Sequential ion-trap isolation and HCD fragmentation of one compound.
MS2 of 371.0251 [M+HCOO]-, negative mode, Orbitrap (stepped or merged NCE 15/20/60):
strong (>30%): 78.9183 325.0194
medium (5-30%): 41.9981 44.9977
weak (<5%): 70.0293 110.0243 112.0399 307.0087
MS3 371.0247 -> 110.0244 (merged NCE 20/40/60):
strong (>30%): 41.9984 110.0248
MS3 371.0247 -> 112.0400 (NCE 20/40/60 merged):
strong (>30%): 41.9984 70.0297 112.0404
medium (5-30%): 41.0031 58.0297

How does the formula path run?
C14H16BrN2O5- -(C9H12BrNO3)-> C5H4NO2-
C14H16BrN2O5- -(C9H10BrNO3)-> C5H6NO2-
Formula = C13H15BrN2O3
Smiles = COc1cc(Br)cc(CNC(=O)C2CC2C(N)=O)c1
